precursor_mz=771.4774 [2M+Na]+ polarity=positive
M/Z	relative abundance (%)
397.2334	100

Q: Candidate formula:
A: C19H30N6O2
Q: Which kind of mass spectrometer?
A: Bruker timsTOF Pro 2
Q: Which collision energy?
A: 40 eV
Q: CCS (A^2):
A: 275.6
